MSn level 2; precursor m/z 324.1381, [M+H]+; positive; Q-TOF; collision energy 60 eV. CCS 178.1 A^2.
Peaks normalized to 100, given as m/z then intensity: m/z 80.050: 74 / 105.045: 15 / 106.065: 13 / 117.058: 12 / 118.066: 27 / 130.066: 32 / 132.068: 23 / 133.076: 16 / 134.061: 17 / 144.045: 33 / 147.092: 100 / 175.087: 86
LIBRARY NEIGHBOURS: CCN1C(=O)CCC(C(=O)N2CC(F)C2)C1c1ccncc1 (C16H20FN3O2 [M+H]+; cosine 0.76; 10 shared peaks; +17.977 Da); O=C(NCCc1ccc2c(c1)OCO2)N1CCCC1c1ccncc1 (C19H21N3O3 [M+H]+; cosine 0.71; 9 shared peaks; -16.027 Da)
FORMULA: C15H21N3O3S
FRAGMENTS: 175.087 C10H11N2O+, 147.092 C9H11N2+, 80.050 C5H6N+
SMILES: CN1C(=O)CC(CNS(=O)(=O)CC2CC2)C1c1ccncc1
